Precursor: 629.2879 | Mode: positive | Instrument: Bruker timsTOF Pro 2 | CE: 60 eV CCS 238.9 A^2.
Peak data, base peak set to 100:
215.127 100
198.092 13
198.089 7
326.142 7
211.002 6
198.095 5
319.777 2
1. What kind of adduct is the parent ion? [2M+Na]+
2. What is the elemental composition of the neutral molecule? C15H18FN5O
3. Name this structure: 6-[1-(4-fluoro-1H-pyrrole-2-carbonyl)pyrrolidin-2-yl]-N,N-dimethylpyridazin-3-amine
4. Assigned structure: c1c(F)c[nH]c1C(=O)N1CCCC1c1ccc(N(C)C)nn1
